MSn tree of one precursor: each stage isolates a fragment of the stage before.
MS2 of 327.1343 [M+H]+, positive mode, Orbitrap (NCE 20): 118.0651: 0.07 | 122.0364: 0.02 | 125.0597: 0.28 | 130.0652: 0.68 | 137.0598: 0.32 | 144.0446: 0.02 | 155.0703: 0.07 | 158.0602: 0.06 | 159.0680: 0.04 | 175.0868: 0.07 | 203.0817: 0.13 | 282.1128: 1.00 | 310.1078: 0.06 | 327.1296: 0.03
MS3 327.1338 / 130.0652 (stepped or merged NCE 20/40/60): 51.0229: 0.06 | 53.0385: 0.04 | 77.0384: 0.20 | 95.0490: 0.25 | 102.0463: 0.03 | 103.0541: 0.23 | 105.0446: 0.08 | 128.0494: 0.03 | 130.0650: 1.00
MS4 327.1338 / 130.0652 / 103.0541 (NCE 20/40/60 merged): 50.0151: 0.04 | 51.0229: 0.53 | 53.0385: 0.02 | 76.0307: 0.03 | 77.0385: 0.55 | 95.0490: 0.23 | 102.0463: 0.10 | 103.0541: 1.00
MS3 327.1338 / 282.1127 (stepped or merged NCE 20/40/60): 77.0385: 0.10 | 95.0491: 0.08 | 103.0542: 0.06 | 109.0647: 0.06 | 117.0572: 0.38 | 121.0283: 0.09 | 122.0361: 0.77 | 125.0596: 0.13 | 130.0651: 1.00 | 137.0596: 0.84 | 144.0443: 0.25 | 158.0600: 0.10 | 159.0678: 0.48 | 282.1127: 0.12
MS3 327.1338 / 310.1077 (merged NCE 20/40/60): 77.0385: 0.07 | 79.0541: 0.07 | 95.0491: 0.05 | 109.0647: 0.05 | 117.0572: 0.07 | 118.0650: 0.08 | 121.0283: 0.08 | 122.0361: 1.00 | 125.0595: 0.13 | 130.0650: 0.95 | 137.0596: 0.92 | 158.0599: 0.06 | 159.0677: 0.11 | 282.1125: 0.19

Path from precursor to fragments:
C18H19N2O4+, minus C9H11NO4 gives C9H8N+, minus CHN gives C8H7+
C18H19N2O4+, minus CH3NO gives C17H16NO3+
C18H19N2O4+, minus H3N gives C18H16NO4+
1. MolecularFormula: C18H18N2O4
2. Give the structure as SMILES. C(=O)(COc1ccccc1OC)N1c2ccccc2CC1C(N)=O
